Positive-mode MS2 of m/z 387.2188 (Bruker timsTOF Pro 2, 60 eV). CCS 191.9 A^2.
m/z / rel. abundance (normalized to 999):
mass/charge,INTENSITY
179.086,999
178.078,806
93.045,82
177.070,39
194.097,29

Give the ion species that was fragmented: [M+H]+. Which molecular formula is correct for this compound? C24H26N4O. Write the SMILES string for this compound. Cc1cnc(C(=O)NCc2ccccc2-c2ccc(CN3CCCC3)cc2)cn1.
